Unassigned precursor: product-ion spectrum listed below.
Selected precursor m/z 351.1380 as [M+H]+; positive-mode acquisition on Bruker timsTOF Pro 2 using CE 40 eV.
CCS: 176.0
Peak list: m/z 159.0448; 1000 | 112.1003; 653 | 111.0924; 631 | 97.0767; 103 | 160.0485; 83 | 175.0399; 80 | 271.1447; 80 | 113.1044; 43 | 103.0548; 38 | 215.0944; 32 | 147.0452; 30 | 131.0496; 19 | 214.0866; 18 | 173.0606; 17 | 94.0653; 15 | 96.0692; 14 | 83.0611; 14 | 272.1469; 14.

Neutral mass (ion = [M+H]+): 351.1380 - 1.0073 = 350.1307 Da.
Accurate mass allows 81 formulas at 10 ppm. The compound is C17H22N2O4S (+2.0 ppm, 8 rings plus double bonds).
Fragments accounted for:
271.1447 C16H19N2O2+, loss of CH4O2S
215.0944 C13H13NO2+, loss of C4H10NO2S
159.0448 C10H7O2+, loss of C7H16N2O2S
112.1003 C6H12N2+, loss of C11H11O4S
111.0924 C6H11N2+, loss of C11H12O4S
103.0548 C8H7+, loss of C9H16N2O4S
97.0767 C5H9N2+, loss of C12H14O4S
Substructures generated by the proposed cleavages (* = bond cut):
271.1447 *Cc1c(C(=O)N2CC(C)NC(C)C2)oc2ccccc12
159.0448 *Cc1c(C(*)=O)oc2ccccc12
112.1003 *N1CC(C)NC(C)C1
111.0924 *N1CC(C)NC(C)C1
The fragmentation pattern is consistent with CC1CN(C(=O)c2oc3ccccc3c2CS(C)(=O)=O)CC(C)N1, formula C17H22N2O4S.
Stereochemistry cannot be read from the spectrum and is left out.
